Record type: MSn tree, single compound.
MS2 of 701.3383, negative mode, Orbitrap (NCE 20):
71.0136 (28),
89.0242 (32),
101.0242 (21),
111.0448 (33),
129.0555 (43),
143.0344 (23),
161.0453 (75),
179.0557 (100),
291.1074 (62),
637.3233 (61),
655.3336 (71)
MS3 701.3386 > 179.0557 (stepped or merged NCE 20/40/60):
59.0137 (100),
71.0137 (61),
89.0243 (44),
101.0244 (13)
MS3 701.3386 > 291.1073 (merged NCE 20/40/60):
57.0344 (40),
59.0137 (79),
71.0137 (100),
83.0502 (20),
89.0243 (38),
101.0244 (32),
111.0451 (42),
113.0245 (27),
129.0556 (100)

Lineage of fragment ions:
C34H53O15- -(C28H42O9)-> C6H11O6-
C34H53O15- -(C22H34O7)-> C12H19O8-
- What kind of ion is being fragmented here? [M+HCOO]-
- Top-ranked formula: C33H52O13
- What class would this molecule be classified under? Lipids and lipid-like molecules > Steroids and steroid derivatives > Steroidal glycosides
- SMILES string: CC(O)(C(=O)C1CC1(CO)COC1OC(CO)C(O)C(O)C1O)C1C(O)CC2C3CC=C4CC(O)CC(O)C4(C)C3C(O)CC21C
